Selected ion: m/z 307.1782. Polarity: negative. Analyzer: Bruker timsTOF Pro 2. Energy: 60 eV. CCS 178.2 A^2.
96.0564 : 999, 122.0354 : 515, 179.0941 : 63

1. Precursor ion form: [M-H]-
2. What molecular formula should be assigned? C15H24N4O3
3. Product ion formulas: 179.0941 C8H11N4O-, 122.0354 C5H4N3O-, 96.0564 C4H6N3-
4. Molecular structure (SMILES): Cc1cc(NC(=O)CN2CCCC2C(=O)O)n(C(C)(C)C)n1
5. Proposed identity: 1-{[(1-tert-butyl-3-methyl-1H-pyrazol-5-yl)carbamoyl]methyl}pyrrolidine-2-carboxylic acid
